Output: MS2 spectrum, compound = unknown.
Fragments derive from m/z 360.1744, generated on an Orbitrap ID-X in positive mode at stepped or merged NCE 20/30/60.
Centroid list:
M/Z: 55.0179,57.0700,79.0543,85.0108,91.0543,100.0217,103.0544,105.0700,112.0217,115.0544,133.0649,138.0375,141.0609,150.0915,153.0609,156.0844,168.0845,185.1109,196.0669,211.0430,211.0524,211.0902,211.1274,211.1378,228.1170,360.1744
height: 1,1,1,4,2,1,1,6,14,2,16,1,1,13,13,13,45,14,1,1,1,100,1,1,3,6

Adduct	[M+H]+
Formula	C19H25N3O2S
Smiles	CC(C)(C)c1nc(CCNC(=O)NC2c3ccccc3CC2O)cs1
